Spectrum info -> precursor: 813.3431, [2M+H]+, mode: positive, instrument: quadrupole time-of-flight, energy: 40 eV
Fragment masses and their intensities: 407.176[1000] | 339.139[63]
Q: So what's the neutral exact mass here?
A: 406.1675
Q: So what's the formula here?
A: C19H26N4O4S
Q: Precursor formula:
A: C38H53N8O8S2+
